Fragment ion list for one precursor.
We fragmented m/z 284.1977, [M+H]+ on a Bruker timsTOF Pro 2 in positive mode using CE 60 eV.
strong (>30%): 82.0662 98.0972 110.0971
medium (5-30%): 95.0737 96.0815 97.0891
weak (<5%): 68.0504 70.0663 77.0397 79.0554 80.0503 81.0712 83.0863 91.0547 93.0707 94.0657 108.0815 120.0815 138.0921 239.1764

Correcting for [M+H]+, the parent compound comes out at 284.1977 - 1.0073 = 283.1904 Da.
Tolerance 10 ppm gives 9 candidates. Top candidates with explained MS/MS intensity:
C14H25N3O3 +2.9 ppm, 96%
C12H22FN7 -5.8 ppm, 93%
C8H26N7O2P +6.6 ppm, 26%
C14H25F4N -6.7 ppm, 21%
C9H23F2N7O -9.9 ppm, 25%
Discriminating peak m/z 138.0921: C14H25N3O3 explains as C8H12NO+; C12H22FN7 has no candidate.
Best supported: C14H25N3O3, mass error +2.9 ppm, RDBE 4.
Fragment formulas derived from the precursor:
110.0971 C7H12N+, loss of C7H14N2O3
98.0972 C6H12N+, loss of C8H14N2O3
97.0891 C6H11N+, loss of C8H15N2O3
96.0815 C6H10N+, loss of C8H16N2O3
82.0662 C5H8N+, loss of C9H18N2O3
Substructure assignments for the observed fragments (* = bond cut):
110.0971 *CN1CCCCC1(*)C
98.0972 *N1CCCCC1(*)C
97.0891 *N1CCCCC1(*)C
96.0815 *N1CCCCC1(*)C
Our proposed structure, NC(=O)C1(C)CCCCN1CC(=O)NC1CCOCC1, matches the formula C14H25N3O3.
